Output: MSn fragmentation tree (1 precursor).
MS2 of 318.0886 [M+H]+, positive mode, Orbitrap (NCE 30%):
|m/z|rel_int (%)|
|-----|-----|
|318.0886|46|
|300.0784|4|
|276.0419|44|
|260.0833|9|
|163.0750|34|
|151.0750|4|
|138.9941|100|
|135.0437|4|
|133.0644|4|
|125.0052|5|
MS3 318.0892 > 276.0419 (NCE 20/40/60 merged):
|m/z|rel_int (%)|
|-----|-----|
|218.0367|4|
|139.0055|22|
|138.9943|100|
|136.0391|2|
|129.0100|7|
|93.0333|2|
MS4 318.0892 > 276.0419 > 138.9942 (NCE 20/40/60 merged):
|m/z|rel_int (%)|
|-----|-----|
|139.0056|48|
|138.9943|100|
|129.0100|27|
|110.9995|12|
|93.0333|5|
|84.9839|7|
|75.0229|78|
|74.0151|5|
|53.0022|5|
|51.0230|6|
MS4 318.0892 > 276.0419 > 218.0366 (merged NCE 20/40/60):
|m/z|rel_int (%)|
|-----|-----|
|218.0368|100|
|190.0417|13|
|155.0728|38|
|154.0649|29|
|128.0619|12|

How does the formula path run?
C17H17ClNO3+ -(C3H6)-> C14H11ClNO3+ -(C7H7NO2)-> C7H4ClO+
C17H17ClNO3+ -(C3H6)-> C14H11ClNO3+ -(C2H2O2)-> C12H9ClNO+
Neutral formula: C17H16ClNO3. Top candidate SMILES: CCCc1cc2c(cc1NC(=O)c1ccccc1Cl)OCO2. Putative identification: 2-chloro-N-(6-propyl-1,3-benzodioxol-5-yl)benzamide.
